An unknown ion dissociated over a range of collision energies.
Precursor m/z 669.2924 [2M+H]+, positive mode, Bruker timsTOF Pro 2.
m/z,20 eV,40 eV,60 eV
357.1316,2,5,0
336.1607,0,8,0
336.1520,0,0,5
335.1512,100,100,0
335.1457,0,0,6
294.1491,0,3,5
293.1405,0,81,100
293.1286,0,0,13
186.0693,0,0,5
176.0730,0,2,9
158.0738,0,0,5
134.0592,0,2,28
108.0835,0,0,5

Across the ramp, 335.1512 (C19H19N4O2+) is the base peak at the low end and 293.1405 (C17H17N4O+) at the high end.
FRAGMENTS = 335.1512 C19H19N4O2+; 293.1405 C17H17N4O+; 134.0592 C8H8NO+
FORMULA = C19H18N4O2
SMILES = CC(=O)N(C)c1ccc(C(=O)Nc2ccc(-c3cc[nH]n3)cc2)cc1
